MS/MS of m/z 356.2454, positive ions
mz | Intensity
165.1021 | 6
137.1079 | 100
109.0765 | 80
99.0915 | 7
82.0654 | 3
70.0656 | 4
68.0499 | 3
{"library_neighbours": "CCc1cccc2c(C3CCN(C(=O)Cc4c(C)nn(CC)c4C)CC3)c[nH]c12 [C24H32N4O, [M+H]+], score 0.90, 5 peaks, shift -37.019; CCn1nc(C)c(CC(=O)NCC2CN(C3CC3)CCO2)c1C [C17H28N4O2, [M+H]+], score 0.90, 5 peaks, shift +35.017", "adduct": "[M+H]+", "neutral_mass": "355.2372", "formula": "C20H29N5O", "fragments": "165.1021 C9H13N2O+; 137.1079 C8H13N2+; 109.0765 C6H9N2+; 99.0915 C5H11N2+; 70.0656 C4H8N+; 68.0499 C4H6N+", "smiles": "CCn1nc(C)c(CC(=O)N2CCN(CCc3ccncc3)CC2)c1C", "instrument": "Bruker timsTOF Pro 2", "collision_energy": "60 eV", "ccs": "176.4"}
